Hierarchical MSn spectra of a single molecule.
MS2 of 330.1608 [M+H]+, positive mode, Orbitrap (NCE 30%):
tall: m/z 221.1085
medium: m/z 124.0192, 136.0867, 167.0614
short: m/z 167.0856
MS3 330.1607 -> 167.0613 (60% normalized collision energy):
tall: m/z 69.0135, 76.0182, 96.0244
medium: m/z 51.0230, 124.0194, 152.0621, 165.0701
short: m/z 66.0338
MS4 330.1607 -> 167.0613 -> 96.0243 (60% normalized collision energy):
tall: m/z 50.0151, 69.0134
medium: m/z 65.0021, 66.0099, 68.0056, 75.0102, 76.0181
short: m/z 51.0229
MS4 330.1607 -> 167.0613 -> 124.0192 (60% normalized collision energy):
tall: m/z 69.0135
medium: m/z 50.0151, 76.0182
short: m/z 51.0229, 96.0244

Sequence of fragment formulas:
C18H21FN3O2+ -(C10H13NO)-> C8H8FN2O+ -(C3H5NO)-> C5H3FN+
C18H21FN3O2+ -(C10H13NO)-> C8H8FN2O+ -(C2H5N)-> C6H3FNO+
Question: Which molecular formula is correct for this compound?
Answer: C18H20FN3O2
Question: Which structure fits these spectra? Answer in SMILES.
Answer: Cc1cccc(OCC2CCCN(C(=O)c3ccncc3F)C2)n1
